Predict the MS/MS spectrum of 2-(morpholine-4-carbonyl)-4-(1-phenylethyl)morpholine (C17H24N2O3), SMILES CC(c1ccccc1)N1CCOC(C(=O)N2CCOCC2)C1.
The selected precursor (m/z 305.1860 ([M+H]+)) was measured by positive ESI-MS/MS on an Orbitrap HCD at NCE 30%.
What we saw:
  201.1232 = 100 (C9H17N2O3+)
  105.0696 = 80 (C8H9+)
  86.0597 = 14 (C4H8NO+)
  88.0754 = 9 (C4H10NO+)
  305.1852 = 6 (C17H25N2O3+)
  100.0754 = 6 (C5H10NO+)
  91.0538 = 6 (C7H7+)
